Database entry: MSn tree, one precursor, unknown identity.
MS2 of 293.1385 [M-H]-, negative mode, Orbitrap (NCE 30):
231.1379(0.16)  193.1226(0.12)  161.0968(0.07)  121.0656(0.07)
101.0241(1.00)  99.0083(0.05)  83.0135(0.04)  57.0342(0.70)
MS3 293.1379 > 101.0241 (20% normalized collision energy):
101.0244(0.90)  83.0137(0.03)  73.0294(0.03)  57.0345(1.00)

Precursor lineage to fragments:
C16H21O5- -(C12H16O2)-> C4H5O3-
- What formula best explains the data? C16H22O5
- What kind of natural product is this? Fatty acids / Eicosanoids / Prostaglandins
- Name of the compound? (E)-4-hydroxy-4-[4-oxo-2-[(E)-6-oxohept-1-enyl]cyclopentyl]but-2-enoic acid
- Inferred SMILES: CC(=O)CCCC=CC1CC(=O)CC1C(O)C=CC(=O)O
